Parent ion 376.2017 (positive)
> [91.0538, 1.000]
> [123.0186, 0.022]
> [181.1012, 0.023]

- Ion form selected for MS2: [M+H]+
- What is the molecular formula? C23H25N3O2
- For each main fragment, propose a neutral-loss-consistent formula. 91.0538 C7H7+
- Which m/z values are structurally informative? 91.0538 = benzyl/tropylium
- Structure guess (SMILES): O=C(NC1CCCC1)c1cn(Cc2ccccc2)nc1OCc1ccccc1
- Instrument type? Orbitrap ID-X
- Which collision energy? NCE 60%
